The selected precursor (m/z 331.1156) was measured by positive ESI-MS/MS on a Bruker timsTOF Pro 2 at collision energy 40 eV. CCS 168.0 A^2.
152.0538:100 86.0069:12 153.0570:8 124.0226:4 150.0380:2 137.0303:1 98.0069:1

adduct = [M+H]+
candidate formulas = C14H19F5OS (+2.0 ppm), C14H22N2O3S2 (+3.5 ppm), C19H16F2O3 (+4.8 ppm), C9H12F2N10O2 (-8.9 ppm); 71 CHNOPSFCl formulas within 10 ppm
formula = C14H22N2O3S2
smiles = n1ccsc1C1(NS(=O)(=O)C2(COC)CC2C)CCCC1
